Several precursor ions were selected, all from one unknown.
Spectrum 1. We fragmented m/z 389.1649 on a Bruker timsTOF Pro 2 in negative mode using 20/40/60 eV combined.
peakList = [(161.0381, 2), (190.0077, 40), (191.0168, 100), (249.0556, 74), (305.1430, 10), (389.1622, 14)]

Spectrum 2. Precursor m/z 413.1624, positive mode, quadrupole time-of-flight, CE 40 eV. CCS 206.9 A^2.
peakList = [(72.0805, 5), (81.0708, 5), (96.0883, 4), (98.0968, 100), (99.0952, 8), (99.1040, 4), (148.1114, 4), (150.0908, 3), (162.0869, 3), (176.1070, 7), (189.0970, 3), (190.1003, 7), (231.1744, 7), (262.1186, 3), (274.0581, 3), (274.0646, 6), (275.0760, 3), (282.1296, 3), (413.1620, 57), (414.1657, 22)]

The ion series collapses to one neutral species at 390.1722 from 389.1649 as [M-H]-; 390.1732 from 413.1624 as [M+Na]+.
1. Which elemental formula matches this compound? C19H26N4O3S
2. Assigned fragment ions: from the [M+Na]+ precursor, 274.0646 C13H12N3O2S+, 98.0968 C6H12N+, 81.0708 C6H9+, 72.0805 C4H10N+
3. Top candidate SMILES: CC(=O)NC1(c2noc(-c3sc(C4CCCOC4)nc3C)n2)CCCCC1
